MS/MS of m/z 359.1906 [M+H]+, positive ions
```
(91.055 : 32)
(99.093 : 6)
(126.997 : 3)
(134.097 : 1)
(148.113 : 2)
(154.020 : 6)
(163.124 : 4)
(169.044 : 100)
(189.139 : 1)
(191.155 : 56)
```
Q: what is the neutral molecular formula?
C19H26N4OS
Structure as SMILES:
C1CN(C(=O)Nc2ncc(C(C)C)s2)CCCN1Cc1ccccc1
MS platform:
Bruker timsTOF Pro 2
Which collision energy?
40 eV
CCS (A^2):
185.8
